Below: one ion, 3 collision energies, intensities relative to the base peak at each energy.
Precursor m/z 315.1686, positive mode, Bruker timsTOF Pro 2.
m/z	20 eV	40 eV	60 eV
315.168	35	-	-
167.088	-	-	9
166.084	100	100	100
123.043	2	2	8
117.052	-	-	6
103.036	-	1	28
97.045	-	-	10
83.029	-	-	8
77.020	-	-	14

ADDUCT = [M+H]+
FORMULA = C16H21F3N2O
SMILES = Cc1cc(C)cc(NC(=O)CN2CCCC(C(F)(F)F)C2)c1
NAME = N-(3,5-dimethylphenyl)-2-[3-(trifluoromethyl)piperidin-1-yl]acetamide
